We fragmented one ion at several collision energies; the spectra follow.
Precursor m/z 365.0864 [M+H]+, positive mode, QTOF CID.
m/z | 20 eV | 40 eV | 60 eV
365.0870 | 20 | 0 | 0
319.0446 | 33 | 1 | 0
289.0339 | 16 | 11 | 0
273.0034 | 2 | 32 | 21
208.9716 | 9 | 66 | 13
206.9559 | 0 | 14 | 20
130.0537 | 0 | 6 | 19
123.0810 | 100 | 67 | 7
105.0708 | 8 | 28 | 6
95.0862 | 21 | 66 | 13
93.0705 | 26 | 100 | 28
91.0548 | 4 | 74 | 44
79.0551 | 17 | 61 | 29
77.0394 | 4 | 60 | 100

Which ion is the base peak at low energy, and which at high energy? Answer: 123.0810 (C8H11O+) and 77.0394 (C6H5+), respectively.
Fragment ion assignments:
319.0446 C15H16BrN2O+; 289.0339 C14H14BrN2+; 273.0034 C13H10BrN2+; 208.9716 C8H6BrN2+; 206.9559 C8H4BrN2+; 130.0537 C8H6N2+; 123.0810 C8H11O+; 105.0708 C8H9+
What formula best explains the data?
C17H21BrN2O2
2D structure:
CCOC1CC(Nc2ccc(Br)cc2C#N)C12CCOCC2
